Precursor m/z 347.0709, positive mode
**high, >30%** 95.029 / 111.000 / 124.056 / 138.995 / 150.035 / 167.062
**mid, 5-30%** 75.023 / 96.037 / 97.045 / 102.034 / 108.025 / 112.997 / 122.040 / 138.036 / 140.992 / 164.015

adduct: [M+H]+
formula: C16H12ClFN4O2
fragments: 150.035 C8H5FNO+, 124.056 C7H7FN+, 111.000 C6H4Cl+
smiles: NC(=O)c1ccc(NCc2nnc(-c3cccc(Cl)c3)o2)cc1F
instrument: Bruker timsTOF Pro 2
collision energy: 60 eV
ccs: 189.2
